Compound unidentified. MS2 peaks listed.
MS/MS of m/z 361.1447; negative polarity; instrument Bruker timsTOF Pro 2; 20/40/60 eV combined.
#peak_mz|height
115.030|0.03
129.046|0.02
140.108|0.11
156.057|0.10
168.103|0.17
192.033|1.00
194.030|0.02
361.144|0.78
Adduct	[M-H]-
Formula	C18H23ClN4O2
Smiles	C(CNC(=O)C(C)(C)C)CC(=O)Nc1ccc(-n2ccnc2)c(Cl)c1
